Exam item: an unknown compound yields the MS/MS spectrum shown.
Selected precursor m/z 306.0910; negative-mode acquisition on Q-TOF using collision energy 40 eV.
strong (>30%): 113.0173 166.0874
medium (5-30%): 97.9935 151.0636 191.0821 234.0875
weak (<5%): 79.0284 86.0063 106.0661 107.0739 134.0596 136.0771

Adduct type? [M-H]-. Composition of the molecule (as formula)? C14H17N3O3S. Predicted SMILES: CCc1[nH]c(C(=O)Nc2ncc(C)s2)c(C)c1C(=O)OC.
